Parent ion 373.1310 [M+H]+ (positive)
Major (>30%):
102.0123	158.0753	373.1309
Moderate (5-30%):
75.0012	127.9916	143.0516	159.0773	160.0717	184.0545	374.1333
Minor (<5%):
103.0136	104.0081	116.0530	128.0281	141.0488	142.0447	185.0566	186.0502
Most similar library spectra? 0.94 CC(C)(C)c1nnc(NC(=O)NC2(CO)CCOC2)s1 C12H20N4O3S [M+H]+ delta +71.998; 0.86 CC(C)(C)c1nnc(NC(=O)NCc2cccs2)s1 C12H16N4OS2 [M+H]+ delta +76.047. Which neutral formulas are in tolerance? C16H19F3N4OS (+1.5 ppm), C10H21FN6O6S (+2.7 ppm), C10H21F5N4O3S (-4.6 ppm); 113 CHNOPSFCl formulas within 10 ppm. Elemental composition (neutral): C16H19F3N4OS. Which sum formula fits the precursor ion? C16H20F3N4OS+. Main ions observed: 184.0545 C7H10N3OS+, 127.9916 C3H2N3OS+, 102.0123 C2H4N3S+. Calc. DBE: 8. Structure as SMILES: CC(C)(C)c1nnc(NC(=O)NC(Cc2ccccc2)C(F)(F)F)s1. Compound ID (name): 3-(5-tert-butyl-1,3,4-thiadiazol-2-yl)-1-(1,1,1-trifluoro-3-phenylpropan-2-yl)urea. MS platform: Bruker timsTOF Pro 2. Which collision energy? 20/40/60 eV combined. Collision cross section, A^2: 185.0.
